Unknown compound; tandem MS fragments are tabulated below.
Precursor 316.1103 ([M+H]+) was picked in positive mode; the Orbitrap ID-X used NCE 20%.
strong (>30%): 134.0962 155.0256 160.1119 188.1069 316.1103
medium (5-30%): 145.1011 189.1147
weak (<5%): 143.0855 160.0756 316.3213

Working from [M+H]+: M = 316.1103 - 1.0073 = 315.1030 Da.
Accurate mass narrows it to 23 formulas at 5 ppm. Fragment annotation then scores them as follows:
C18H18ClNO2 +1.3 ppm, 100%
C9H14FN9OS +1.3 ppm, 100%
C14H19FNO4P -1.7 ppm, 100%
C17H18NO3P +1.9 ppm, 100%
C15H19ClFNO3 -2.3 ppm, 100%
Coverage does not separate C18H18ClNO2 from C17H18NO3P; the formula is C18H18ClNO2 (+1.3 ppm, RDBE 10).
Fragment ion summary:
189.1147 C12H15NO+, loss of C6H4ClO
188.1069 C12H14NO+, loss of C6H5ClO
160.1119 C11H14N+, loss of C7H5ClO2
160.0756 C10H10NO+, loss of C8H9ClO
155.0256 C8H8ClO+, loss of C10H11NO
134.0962 C9H12N+, loss of C9H7ClO2
The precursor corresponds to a C18H18ClNO2 species with structure CC(Oc1ccccc1Cl)C(=O)Nc1ccc2c(c1)CCC2.
